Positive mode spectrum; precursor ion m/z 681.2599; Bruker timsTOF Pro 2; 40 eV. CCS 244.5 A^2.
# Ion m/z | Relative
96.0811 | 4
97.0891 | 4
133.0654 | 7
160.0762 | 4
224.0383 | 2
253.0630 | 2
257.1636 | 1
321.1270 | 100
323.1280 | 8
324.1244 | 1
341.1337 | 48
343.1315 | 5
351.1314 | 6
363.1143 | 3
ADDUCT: [2M+H]+
FORMULA: C16H21FN2O3S
FRAGMENTS: 321.1270 C16H21N2O3S+, 160.0762 C10H10NO+, 97.0891 C6H11N+, 96.0811 C6H10N+
SMILES: CC(=O)N1CCc2ccc(S(=O)(=O)N3CCCC(C)(F)C3)cc21
NAME: 1-{6-[(3-fluoro-3-methylpiperidin-1-yl)sulfonyl]-2,3-dihydro-1H-indol-1-yl}ethan-1-one
